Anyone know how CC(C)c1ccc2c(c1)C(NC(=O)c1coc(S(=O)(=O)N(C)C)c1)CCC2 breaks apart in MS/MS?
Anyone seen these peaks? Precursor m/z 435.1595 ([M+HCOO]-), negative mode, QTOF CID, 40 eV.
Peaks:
intense at m/z 108.012 [C2H6NO2S-], 389.149 [C20H25N2O4S-].
moderate at m/z 133.102 [C10H13-], 282.152, 128.989 [C4H3NO2S-], 389.164, 81.021.
faint at m/z 390.161 [C20H26N2O4S-], 283.145, 280.135 [C18H18NO2-], 281.141.
